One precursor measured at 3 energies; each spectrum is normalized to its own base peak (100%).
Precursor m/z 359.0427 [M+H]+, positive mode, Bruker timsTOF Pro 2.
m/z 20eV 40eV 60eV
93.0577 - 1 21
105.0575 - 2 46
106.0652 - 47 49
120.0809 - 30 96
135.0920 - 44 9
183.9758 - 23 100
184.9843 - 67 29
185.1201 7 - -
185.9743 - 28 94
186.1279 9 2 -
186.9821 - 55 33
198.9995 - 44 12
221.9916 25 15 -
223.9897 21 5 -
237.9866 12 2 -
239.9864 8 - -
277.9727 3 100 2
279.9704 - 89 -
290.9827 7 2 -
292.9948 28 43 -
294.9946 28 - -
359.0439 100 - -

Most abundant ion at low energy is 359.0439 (C14H20BrN2O2S+); at high energy it is 183.9758 (C7H7BrN+).
Question: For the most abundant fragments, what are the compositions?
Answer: 292.9948 C9H14BrN2O2S+; 277.9727 C8H11BrN2O2S+; 198.9995 C8H10BrN+; 184.9843 C7H8BrN+; 183.9758 C7H7BrN+; 120.0809 C8H10N+
Question: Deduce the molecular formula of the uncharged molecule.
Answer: C14H19BrN2O2S
Question: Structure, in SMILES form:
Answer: C#CC(C)(C)N(C)S(=O)(=O)c1cc(N(C)C)ccc1Br
